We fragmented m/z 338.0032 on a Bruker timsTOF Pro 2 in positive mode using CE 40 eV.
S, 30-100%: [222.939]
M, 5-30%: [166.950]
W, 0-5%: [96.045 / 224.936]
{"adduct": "[M+H]+", "formula": "C14H12BrNO4", "groups": "carboxylic acid, amide, benzene ring, pyrrolidine, furan, aryl bromide", "smiles": "O=C(O)C1CCN(C(=O)c2cc3cccc(Br)c3o2)C1"}
